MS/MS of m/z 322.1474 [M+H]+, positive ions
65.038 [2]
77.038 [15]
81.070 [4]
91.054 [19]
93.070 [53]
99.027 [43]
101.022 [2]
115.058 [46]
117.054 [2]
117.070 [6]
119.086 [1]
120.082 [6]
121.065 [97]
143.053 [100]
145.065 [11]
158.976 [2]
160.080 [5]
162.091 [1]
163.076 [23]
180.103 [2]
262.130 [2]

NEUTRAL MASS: 321.1399
FORMULA: C17H23NO3S
FRAGMENTS: 143.053 C7H11OS+; 121.065 C8H9O+; 93.070 C7H9+
SMILES: Cc1ccccc1C(CC(=O)O)NC(=O)CC1CCSCC1
INSTRUMENT: Bruker timsTOF Pro 2
COLLISION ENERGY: stepped 20/40/60 eV
CCS: 178.1
